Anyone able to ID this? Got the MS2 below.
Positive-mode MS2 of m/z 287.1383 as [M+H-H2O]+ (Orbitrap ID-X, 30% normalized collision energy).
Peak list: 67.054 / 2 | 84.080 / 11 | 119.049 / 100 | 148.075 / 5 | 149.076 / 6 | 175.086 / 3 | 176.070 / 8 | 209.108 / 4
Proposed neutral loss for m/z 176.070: C6H9NO
Which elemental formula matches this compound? C16H20N2O4
Calculate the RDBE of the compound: 8
Present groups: carboxylic acid; amide; benzene ring
What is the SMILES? Cc1cccc(C(=O)NCC(=O)NCC2(C(=O)O)CCC2)c1
